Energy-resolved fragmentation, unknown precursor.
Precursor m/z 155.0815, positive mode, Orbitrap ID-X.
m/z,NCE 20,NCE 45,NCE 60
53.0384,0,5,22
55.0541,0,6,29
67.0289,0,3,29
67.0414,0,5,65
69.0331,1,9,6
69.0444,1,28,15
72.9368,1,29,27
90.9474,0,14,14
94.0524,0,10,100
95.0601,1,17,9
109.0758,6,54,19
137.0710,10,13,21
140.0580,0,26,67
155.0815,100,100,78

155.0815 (C7H11N2O2+) is most intense at low collision energy but is overtaken by 94.0524 (C5H6N2+) at high collision energy.
Adduct: [M+H]+
Fragments: 140.0580 C6H8N2O2+, 137.0710 C7H9N2O+, 109.0758 C6H9N2+, 95.0601 C5H7N2+, 94.0524 C5H6N2+, 69.0444 C3H5N2+, 67.0289 C3H3N2+
Formula: C7H10N2O2
Smiles: OC(=O)c1cc(C(C)C)[nH]n1
Name: 5-isopropyl-1H-pyrazole-3-carboxylic acid
